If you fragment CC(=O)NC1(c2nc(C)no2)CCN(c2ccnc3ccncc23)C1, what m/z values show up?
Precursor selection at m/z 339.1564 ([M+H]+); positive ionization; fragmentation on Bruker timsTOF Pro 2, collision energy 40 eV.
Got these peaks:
Ion m/z, Relative, label
83.025, 7, C3H3N2O+
110.024, 7, 
124.088, 4, C6H10N3+
130.052, 4, C8H6N2+
146.072, 8, C8H8N3+
158.072, 100, C9H8N3+
170.072, 4, C10H8N3+
172.050, 4, 
172.087, 5, C10H10N3+
184.088, 4, C11H10N3+
196.088, 25, C12H10N3+
213.114, 19, C12H13N4+
223.098, 5, C13H11N4+
224.082, 23, C13H10N3O+
237.113, 4, C14H13N4+
255.125, 37, C14H15N4O+
266.104, 34, C14H12N5O+
280.120, 36, C15H14N5O+
297.147, 7, C15H17N6O+
339.157, 6, C17H19N6O2+
Collision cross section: 181.9
